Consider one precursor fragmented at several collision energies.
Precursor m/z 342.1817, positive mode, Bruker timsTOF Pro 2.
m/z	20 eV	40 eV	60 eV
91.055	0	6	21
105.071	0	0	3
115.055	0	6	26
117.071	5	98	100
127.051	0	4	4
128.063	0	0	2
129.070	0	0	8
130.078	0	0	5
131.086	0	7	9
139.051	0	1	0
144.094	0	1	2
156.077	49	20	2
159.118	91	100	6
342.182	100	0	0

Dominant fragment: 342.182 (C19H24N3O3+) at low energy, 117.071 (C9H9+) at high energy.
ADDUCT: [M+H]+
FRAGMENTS: 159.118 C12H15+; 156.077 C6H10N3O2+; 117.071 C9H9+; 115.055 C9H7+; 91.055 C7H7+
FORMULA: C19H23N3O3
SMILES: CC1(C)CCC(C(=O)N2CCC3(C2)NC(=O)NC3=O)c2ccccc21
